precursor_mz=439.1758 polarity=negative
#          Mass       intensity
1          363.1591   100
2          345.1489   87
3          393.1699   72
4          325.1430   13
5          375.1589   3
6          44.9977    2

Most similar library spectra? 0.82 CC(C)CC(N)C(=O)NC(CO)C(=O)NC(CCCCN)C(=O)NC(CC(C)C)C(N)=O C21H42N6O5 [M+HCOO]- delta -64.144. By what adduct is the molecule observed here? [M+HCOO]-. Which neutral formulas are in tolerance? C12H26F4N6O2S (+0.5 ppm), C16H27F5O5 (-0.7 ppm), C13H30F3N4O2PS (-0.8 ppm), C24H26O5 (-1.1 ppm), C21H27FO6 (-4.0 ppm); 51 CHNOPSFCl formulas within 5 ppm. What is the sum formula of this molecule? C21H27FO6. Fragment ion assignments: 393.1699 C21H26FO6-, 375.1589 C21H24FO5-, 363.1591 C20H24FO5-, 345.1489 C20H22FO4-, 325.1430 C20H21O4-. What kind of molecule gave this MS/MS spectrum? Hydroxysteroids. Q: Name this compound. triamcinolone. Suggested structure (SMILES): CC12C=CC(=O)C=C1CCC1C3CC(O)C(O)(C(=O)CO)C3(C)CC(O)C12F. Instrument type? Orbitrap ID-X. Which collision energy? NCE 15.
